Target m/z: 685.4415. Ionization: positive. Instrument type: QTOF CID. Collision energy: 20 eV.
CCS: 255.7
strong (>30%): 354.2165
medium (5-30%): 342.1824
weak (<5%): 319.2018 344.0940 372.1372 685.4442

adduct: [2M+Na]+
formula: C19H29N3O2
